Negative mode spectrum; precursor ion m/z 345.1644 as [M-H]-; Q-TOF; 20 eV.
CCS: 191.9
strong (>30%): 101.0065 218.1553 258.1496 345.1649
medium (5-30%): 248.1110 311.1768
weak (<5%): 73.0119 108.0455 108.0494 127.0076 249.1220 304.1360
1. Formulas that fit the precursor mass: C19H26N2O2S (+0.5 ppm), C14H26F4N2OS (+4.3 ppm), C18H31ClO2S (-4.8 ppm), C16H28Cl2N4 (+7.4 ppm), C11H27FN4O5S (+8.8 ppm); 56 CHNOPSFCl formulas within 10 ppm
2. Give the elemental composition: C19H26N2O2S
3. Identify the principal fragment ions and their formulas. 248.1110 C14H18NOS-, 218.1553 C14H20NO-, 101.0065 C4H5OS-
4. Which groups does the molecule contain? amide; thioether; benzene ring
5. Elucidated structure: Cc1cc(CSCC(=O)NC(C)c2ccc(CC(C)C)cc2)on1
